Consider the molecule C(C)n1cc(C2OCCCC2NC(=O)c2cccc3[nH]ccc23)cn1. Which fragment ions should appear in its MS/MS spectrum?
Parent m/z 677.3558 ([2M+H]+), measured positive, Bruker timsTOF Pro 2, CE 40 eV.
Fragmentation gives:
m/z  Rel. Int.  label
179.1189  100  C10H15N2O+
161.0716  20  C9H9N2O+
144.0434  17  C9H6NO+
243.1141  6  C14H15N2O2+
178.1331  4  C10H16N3+
165.0910  3
123.0898  2  C7H11N2+
CCS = 259.3
